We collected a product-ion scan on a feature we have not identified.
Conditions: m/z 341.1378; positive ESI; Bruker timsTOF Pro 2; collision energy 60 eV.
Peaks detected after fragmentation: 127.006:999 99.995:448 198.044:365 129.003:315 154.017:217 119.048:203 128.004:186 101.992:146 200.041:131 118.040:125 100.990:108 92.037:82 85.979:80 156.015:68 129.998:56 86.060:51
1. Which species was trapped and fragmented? [M+H]+
2. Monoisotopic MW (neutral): 340.1302
3. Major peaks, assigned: 198.044 C8H9ClN3O+, 154.017 C6H5ClN3+, 118.040 C6H4N3+, 86.060 C4H8NO+
4. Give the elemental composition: C15H21ClN4O3
5. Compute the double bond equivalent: 7
6. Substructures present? amide, methoxy, piperidine, morpholine, pyrimidine, aryl chloride
7. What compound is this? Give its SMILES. COC1CCN(C(=O)c2nc(N3CCOCC3)ncc2Cl)CC1
